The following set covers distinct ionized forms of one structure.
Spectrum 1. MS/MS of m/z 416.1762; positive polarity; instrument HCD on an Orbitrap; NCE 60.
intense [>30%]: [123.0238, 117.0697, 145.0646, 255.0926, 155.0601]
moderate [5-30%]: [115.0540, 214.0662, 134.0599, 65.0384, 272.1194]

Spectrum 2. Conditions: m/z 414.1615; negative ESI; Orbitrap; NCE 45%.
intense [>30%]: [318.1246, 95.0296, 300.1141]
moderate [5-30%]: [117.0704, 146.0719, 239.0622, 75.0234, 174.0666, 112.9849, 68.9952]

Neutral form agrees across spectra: 415.1689 from 416.1762 as [M+H]+, 415.1688 from 414.1615 as [M-H]-.
- Which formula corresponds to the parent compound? C25H22FN3O2
- Fragment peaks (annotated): from the [M+H]+ precursor, 255.0926 C15H12FN2O+; 155.0601 C10H7N2+; 145.0646 C10H9O+; 123.0238 C7H4FO+; 117.0697 C9H9+
- Elucidated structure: CC(=NNC(=O)C1CC1c1ccccc1)c1cccc(NC(=O)c2ccccc2F)c1
